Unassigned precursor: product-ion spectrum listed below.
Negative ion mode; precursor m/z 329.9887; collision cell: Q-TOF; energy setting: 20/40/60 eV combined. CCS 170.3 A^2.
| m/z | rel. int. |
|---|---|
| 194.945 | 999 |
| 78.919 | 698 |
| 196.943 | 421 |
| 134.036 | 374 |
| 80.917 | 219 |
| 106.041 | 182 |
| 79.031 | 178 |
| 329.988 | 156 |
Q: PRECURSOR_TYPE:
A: [M-H]-
Q: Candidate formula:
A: C14H10BrN3O2
Q: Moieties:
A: amide; benzene ring; furan; pyrimidine; aryl bromide
Q: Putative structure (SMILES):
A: o1c(C(=O)NCc2cncnc2)cc2cc(Br)ccc12
